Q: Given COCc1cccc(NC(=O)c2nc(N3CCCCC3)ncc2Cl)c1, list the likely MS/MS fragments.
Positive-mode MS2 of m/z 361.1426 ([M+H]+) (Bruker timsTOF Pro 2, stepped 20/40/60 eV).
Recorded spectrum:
**Minor, ≤ 5 %** 301.086 [C15H14ClN4O+]	167.030	112.991 [C4H2ClN2+]	92.051 [C6H6N+]
**Moderate, 5–30 %** 361.144 [C18H22ClN4O2+]	343.133 [C18H20ClN4O+]	311.107 [C17H16ClN4+]	196.064 [C9H11ClN3+]	194.049 [C9H9ClN3+]	166.018 [C7H5ClN3+]	140.002 [C5H3ClN3+]
**Major, > 30 %** 329.118 [C17H18ClN4O+]
CCS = 191.7
